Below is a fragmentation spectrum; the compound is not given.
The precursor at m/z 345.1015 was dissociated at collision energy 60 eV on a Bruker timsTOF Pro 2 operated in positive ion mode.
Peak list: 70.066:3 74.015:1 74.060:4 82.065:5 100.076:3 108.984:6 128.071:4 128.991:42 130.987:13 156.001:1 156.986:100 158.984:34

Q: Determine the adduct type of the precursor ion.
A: [M+H]+
Q: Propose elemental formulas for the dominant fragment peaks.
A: 156.986 C7H3ClFO+, 128.991 C6H3ClF+, 128.071 C6H10NO2+, 108.984 C6H2Cl+, 100.076 C5H10NO+, 82.065 C5H8N+, 74.060 C3H8NO+
Q: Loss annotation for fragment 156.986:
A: C8H16N2O3
Q: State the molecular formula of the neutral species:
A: C15H18ClFN2O4
Q: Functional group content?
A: carboxylic acid; amide; tertiary amine; benzene ring; morpholine; aryl fluoride; aryl chloride
Q: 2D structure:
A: CN(CC(=O)O)CC1CN(C(=O)c2ccc(Cl)cc2F)CCO1
